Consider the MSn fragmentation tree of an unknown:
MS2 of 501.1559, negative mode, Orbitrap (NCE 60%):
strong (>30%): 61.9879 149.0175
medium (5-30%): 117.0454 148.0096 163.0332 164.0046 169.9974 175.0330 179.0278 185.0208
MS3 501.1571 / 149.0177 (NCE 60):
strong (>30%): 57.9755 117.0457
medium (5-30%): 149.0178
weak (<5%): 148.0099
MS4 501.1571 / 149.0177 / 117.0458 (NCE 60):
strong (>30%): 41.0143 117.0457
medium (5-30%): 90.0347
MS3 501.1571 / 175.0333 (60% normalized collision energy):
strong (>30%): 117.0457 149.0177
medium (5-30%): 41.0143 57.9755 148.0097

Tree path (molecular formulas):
C23H29N6OS3-, minus C16H24N4OS2 gives C7H5N2S-, minus S gives C7H5N2-
C23H29N6OS3-, minus C14H22N4OS2 gives C9H7N2S-
Question: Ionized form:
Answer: [M-H]-
Question: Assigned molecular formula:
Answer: C23H30N6OS3
Question: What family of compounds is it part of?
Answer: Organic acids and derivatives > Carboxylic acids and derivatives > Amino acids, peptides, and analogues
Question: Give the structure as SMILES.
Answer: CSc1cc(C)nc(SC)c1NC(=O)CN1CCN(CCSc2nc3ccccc3[nH]2)CC1
